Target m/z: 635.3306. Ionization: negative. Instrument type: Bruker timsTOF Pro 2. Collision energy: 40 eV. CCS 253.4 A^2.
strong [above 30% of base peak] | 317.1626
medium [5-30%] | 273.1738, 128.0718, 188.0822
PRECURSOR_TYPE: [2M-H]-. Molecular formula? C16H22N4O3. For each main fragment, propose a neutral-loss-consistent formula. 317.1626 C16H21N4O3-, 273.1738 C15H21N4O-, 188.0822 C10H10N3O-, 128.0718 C6H10NO2-. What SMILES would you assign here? c1cnc(N2CCC(C(=O)N3CCCCC3C(=O)O)CC2)cn1. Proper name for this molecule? (2R)-1-[1-(pyrazin-2-yl)piperidine-4-carbonyl]piperidine-2-carboxylic acid.
